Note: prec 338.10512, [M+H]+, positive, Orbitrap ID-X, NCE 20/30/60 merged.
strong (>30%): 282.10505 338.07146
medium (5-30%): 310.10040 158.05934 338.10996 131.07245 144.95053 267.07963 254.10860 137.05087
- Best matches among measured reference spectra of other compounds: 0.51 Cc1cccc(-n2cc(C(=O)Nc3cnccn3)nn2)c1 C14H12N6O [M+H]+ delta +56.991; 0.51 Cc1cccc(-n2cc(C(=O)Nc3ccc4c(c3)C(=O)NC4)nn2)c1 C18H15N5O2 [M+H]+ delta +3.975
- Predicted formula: C17H12FN5O2
- Notes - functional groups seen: amide; benzene ring; aryl fluoride
- Elucidated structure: [nH]1c(=O)c2c(C(=O)Nc3ccccc3C)nnn2c2ccc(F)cc12
- Proper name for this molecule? 7-FLUORO-N-(2-METHYLPHENYL)-4-OXO-4H,5H-[1,2,3]TRIAZOLO[1,5-A]QUINOXALINE-3-CARBOXAMIDE
